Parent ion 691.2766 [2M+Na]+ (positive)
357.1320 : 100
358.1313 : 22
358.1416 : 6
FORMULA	C19H18N4O2
INSTRUMENT	Bruker timsTOF Pro 2
COLLISION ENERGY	stepped 20/40/60 eV
CCS	251.5
